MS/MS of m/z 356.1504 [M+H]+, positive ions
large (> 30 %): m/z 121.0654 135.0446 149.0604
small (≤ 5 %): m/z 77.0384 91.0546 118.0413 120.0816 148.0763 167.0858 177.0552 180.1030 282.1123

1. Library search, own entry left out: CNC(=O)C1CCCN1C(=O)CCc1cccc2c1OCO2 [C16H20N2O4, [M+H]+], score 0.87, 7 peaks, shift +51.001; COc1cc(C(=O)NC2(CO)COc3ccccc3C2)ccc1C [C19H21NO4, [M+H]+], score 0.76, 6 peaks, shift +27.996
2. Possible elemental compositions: C21H17N5O (-0.5 ppm), C15H24F3NO3S (+0.6 ppm), C21H25NS2 (+0.8 ppm), C20H21NO5 (+3.2 ppm), C12H22F5NO5 (+3.7 ppm); 60 CHNOPSFCl formulas within 10 ppm
3. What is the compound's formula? C20H21NO5
4. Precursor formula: C20H22NO5+
5. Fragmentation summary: 149.0604 C9H9O2+, 135.0446 C8H7O2+, 121.0654 C8H9O+
6. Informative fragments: 135.0446 = methylenedioxybenzyl or methoxybenzoyl, 91.0546 = benzyl/tropylium, 77.0384 = phenyl
7. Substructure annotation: ester; amide; methoxy; benzene ring
8. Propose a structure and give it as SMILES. COC(=O)c1ccc(CN(C)C(=O)CCc2ccc3c(c2)OCO3)cc1
9. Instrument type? Bruker timsTOF Pro 2
10. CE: 40 eV
11. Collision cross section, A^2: 187.7
